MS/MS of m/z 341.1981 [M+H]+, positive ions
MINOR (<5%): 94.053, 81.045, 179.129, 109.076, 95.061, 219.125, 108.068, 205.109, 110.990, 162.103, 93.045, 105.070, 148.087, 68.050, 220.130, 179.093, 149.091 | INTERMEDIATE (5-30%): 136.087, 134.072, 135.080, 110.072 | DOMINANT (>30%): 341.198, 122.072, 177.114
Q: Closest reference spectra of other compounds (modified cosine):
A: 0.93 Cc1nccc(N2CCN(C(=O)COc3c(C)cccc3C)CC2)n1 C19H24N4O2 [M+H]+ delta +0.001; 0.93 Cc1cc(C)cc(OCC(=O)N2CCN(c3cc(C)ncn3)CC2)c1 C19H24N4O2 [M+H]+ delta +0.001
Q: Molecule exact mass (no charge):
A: 340.1899
Q: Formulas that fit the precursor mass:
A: C17H29N2O3P (-2.2 ppm), C10H26FN8O2P (+2.3 ppm), C19H24N4O2 (+2.6 ppm), C14H22F2N8 (-8.0 ppm), C12H29FN6S2 (+8.5 ppm); 37 CHNOPSFCl formulas within 10 ppm
Q: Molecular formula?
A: C19H24N4O2
Q: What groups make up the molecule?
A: amide; benzene ring; piperazine; pyrimidine
Q: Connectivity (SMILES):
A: Cc1cc(C)cc(OCC(=O)N2CCN(c3ccnc(C)n3)CC2)c1
Q: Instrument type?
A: Bruker timsTOF Pro 2
Q: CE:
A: stepped 20/40/60 eV
Q: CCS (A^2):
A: 179.0
